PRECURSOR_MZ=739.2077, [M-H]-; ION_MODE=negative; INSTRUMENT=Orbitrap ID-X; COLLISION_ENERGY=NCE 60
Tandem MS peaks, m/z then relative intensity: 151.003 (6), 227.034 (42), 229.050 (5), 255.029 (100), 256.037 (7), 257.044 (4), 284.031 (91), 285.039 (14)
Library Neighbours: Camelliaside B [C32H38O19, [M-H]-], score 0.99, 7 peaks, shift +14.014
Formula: C33H40O19
Class: Flavonoid glycosides
Smiles: CC1OC(OCC2OC(Oc3c(-c4ccc(O)cc4)oc4cc(O)cc(O)c4c3=O)C(OC3OC(C)C(O)C(O)C3O)C(O)C2O)C(O)C(O)C1O
Name: Clitorin
Reported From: Lysimachia nummularia, Lysimachia fortunei, Lysimachia christinae, Ginkgo biloba and 10 more
